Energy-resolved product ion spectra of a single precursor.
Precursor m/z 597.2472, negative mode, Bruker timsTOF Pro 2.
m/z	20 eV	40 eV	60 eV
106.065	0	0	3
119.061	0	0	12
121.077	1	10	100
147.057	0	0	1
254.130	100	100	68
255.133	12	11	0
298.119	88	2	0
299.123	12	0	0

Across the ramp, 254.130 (C15H16N3O-) is the base peak at the low end and 121.077 (C7H9N2-) at the high end.
Q: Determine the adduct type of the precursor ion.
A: [2M-H]-
Q: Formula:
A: C16H17N3O3
Q: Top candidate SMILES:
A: C1CCCn2ncc(C(=O)Nc3cccc(CC(=O)O)c3)c21
